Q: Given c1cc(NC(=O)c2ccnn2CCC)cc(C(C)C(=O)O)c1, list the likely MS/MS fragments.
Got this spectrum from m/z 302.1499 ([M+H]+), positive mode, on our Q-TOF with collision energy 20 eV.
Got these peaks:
95.0249:12[C4H3N2O+] 120.0818:6[C8H10N+] 196.0877:3[C12H10N3+] 214.0981:100[C12H12N3O+] 256.1449:78[C15H18N3O+] 260.1040:2[C13H14N3O3+] 302.1508:73[C16H20N3O3+]
